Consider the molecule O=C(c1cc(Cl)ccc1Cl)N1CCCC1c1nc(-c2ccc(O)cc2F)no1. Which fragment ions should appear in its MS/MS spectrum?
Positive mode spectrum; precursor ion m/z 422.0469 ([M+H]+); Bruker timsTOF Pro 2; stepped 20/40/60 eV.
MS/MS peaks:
MZ=144.961 | intensity=10 | label=C6H3Cl2+; MZ=172.957 | intensity=100; MZ=242.014 | intensity=39
Collision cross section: 193.8
